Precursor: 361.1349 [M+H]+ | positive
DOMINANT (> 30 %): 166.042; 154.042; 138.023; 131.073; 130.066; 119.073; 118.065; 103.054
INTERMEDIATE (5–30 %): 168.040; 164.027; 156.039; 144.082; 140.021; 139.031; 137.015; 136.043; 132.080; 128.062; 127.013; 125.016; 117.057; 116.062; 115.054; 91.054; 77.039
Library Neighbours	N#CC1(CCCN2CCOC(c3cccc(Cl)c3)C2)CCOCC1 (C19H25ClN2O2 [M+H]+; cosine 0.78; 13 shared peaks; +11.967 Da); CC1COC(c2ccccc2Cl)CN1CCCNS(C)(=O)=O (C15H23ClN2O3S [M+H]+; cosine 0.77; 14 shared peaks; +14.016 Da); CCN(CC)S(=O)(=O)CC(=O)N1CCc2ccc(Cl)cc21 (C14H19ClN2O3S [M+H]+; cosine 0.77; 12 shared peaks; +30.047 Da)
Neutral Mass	360.1274
Formula	C16H25ClN2O3S
Smiles	CCS(=O)(=O)NCCN1CC(c2ccccc2Cl)OCC1(C)C
Instrument	Bruker timsTOF Pro 2
Collision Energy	60 eV
Ccs	177.4
